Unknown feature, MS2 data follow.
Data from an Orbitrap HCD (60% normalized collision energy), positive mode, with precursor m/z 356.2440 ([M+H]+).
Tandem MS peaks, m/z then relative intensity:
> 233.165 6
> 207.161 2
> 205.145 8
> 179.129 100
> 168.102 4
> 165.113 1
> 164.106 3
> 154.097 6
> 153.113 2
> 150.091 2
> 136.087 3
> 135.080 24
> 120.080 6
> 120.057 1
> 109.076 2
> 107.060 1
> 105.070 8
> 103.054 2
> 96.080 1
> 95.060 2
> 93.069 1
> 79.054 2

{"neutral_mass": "355.2372", "precursor_ion": "C20H30N5O+", "fragments": "205.145 C11H17N4+; 179.129 C9H15N4+; 135.080 C9H11O+; 120.080 C8H10N+; 105.070 C8H9+", "formula": "C20H29N5O", "rdbe": "9", "groups": "methoxy, tertiary amine, aniline nitrogen, benzene ring, piperazine, pyrimidine", "smiles": "COc1ccc(CCN2CCN(c3nc(C)cc(N(C)C)n3)CC2)cc1", "name": "2-{4-[2-(4-methoxyphenyl)ethyl]piperazin-1-yl}-N,N,6-trimethylpyrimidin-4-amine"}
